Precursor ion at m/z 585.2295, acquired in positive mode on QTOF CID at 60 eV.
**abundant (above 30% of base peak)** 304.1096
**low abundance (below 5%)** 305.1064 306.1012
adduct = [2M+Na]+
neutral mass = 281.1198
formula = C13H19N3O2S
precursor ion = C26H38N6NaO4S2+
